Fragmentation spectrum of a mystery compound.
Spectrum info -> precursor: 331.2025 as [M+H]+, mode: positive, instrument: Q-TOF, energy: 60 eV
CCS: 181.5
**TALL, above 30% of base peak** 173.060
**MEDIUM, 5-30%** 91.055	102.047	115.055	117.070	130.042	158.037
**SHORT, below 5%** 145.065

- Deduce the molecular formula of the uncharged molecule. C19H26N2O3
- Structure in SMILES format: c12cc(CC)ccc1occ2C(=O)N1CCCC(O)(CN(C)C)C1
